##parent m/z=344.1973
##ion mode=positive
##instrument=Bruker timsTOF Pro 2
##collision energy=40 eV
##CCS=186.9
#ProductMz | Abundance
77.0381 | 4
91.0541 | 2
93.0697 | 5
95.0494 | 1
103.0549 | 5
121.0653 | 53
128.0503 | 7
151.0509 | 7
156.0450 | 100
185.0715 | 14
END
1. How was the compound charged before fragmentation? [M+H]+
2. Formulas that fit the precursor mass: C11H27ClFN7O2 (+0.4 ppm), C19H25N3O3 (+1.3 ppm), C17H22FN7 (-6.0 ppm), C14H31FNO5P (-6.9 ppm); 38 CHNOPSFCl formulas within 10 ppm
3. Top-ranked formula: C19H25N3O3
4. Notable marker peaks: 91.0541 = benzyl/tropylium, 77.0381 = phenyl
5. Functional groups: amide; benzene ring
6. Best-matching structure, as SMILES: Cc1n[nH]c(=O)c(C(=O)NCCc2ccc(OCC(C)C)cc2)c1C
7. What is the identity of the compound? 5,6-dimethyl-N-{2-[4-(2-methylpropoxy)phenyl]ethyl}-3-oxo-2,3-dihydropyridazine-4-carboxamide
